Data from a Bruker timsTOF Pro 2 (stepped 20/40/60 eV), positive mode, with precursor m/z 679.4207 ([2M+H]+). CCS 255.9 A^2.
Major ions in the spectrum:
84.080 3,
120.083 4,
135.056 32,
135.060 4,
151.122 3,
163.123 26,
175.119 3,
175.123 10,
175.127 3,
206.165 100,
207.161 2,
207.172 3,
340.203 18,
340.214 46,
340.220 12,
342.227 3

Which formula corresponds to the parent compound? C19H25N5O. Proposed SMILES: Cc1cncc(NC(=O)N(C)CC2CCN(C)C2c2cccnc2)c1.
